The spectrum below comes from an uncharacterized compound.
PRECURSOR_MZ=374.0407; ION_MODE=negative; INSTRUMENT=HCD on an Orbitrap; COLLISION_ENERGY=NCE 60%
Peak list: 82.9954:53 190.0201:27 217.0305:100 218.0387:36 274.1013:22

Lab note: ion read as [M+Cl]-, so M = 374.0407 - 34.9694 = 339.0713 Da.
5 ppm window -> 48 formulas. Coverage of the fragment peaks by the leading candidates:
C14H17N3O3S2 +0.5 ppm, 100%
C16H12F3NO4 -1.6 ppm, 91%
C12H19FNO5PS +2.2 ppm, 100%
C11H15F2N3O5S +3.7 ppm, 100%
Coverage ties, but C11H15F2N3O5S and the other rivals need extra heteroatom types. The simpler C14H17N3O3S2 is right (+0.5 ppm; RDBE 8).
Explained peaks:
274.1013 C14H16N3OS-, loss of ClHO2S
218.0387 C10H8N3OS-, loss of C4H9ClO2S
82.9954 C4H3S-, loss of C10H14ClN3O3S
The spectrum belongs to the C14H17N3O3S2 compound CC(C)(C)n1nc2c(c1NC(=O)c1cccs1)CS(=O)(=O)C2.
